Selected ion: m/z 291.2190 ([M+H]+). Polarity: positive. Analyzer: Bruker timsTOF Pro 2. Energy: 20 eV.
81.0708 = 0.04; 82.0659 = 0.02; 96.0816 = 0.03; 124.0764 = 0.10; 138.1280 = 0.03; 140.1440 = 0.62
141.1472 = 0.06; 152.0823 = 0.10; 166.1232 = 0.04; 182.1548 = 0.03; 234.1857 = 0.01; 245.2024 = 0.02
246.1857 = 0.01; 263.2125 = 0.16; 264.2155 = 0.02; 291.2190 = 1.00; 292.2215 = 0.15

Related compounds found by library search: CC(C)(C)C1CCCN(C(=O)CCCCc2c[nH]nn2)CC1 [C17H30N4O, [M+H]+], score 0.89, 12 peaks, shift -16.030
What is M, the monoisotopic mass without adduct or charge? 290.2107
Possible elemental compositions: C14H31N2O2P (-2.0 ppm), C15H31ClN2O (-2.6 ppm), C16H26N4O (+3.7 ppm), C13H30N4OS (-8.0 ppm); 8 CHNOPSFCl formulas within 10 ppm
What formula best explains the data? C16H26N4O
Assigned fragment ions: 166.1232 C10H16NO+; 152.0823 C7H10N3O+; 140.1440 C9H18N+; 124.0764 C7H10NO+; 81.0708 C6H9+
Structure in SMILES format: c1(CCCCC(=O)N2CCC3(CCC(C)C3)C2)c[nH]nn1
